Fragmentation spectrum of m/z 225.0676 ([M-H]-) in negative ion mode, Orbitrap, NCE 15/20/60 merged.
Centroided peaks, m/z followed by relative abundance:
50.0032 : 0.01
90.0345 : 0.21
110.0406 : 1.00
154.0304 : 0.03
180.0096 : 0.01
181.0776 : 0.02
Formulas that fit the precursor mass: C7H16Cl2N4 (-1.4 ppm), C5H12ClFN6O (+1.6 ppm), C10H11FN2O3 (-2.2 ppm), C13H10N2O2 (+2.9 ppm); 7 CHNOPSFCl formulas within 5 ppm
Molecular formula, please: C10H11FN2O3
Tentative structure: CCNC(=O)Nc1cccc(F)c1C(=O)O
